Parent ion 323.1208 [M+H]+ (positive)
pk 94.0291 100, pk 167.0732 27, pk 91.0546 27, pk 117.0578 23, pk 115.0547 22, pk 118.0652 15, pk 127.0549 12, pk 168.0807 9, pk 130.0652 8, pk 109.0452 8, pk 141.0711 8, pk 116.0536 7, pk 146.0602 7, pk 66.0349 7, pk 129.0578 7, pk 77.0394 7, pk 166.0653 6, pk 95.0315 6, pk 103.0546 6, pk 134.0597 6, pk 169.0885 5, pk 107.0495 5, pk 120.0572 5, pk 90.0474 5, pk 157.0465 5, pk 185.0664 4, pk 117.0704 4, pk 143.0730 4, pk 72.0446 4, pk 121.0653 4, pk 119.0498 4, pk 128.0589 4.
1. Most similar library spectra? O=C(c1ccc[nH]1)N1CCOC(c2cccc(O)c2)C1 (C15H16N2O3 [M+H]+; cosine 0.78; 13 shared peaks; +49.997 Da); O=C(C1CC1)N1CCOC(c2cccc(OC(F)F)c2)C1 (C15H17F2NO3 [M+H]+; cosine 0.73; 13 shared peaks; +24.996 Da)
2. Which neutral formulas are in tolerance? C13H17F3N2O4 (-1.6 ppm), C16H16F2N2O3 (+1.9 ppm), C10H21ClF2N2O5 (+8.7 ppm); 59 CHNOPSFCl formulas within 10 ppm
3. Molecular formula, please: C16H16F2N2O3
4. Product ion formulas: 130.0652 C9H8N+; 127.0549 C7H8FO+; 115.0547 C9H7+; 94.0291 C5H4NO+; 91.0546 C7H7+
5. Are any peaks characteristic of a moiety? 91.0546 = benzyl/tropylium
6. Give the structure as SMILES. O=C(c1ccc[nH]1)N1CCOC(c2cccc(OC(F)F)c2)C1
7. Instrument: Bruker timsTOF Pro 2
8. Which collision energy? 60 eV
9. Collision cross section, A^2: 165.4
